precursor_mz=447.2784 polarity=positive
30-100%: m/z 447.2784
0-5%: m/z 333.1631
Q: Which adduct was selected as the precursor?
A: [M+H]+
Q: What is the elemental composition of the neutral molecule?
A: C24H38N4O2S
Q: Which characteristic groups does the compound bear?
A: amide, tertiary amine, piperidine, piperazine, thiophene
Q: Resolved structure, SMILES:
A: CCN1CCN(CCNC(=O)C2CCc3sc(C(=O)N4CCC(C)CC4)cc3C2)CC1
Q: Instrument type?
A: Orbitrap ID-X
Q: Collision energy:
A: 20% (normalized)
